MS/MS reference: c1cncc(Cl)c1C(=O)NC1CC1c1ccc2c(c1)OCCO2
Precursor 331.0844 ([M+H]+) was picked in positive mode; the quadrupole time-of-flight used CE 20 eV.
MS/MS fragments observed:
128.027(32) 139.991(7) [C6H3ClNO+] 149.060(13) [C9H9O2+] 167.037(11) [C8H8ClN2+] 175.076(30) [C11H11O2+] 190.087(7) [C11H12NO2+] 191.094(7) 252.101(10) 253.109(3) 267.113(100) [C16H15N2O2+] 278.079(2) [C17H12NO3+] 288.077(2) 295.108(17) [C17H15N2O3+] 303.089(23) [C16H16ClN2O2+] 331.084(47) [C17H16ClN2O3+]
Ion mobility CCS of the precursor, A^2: 170.8
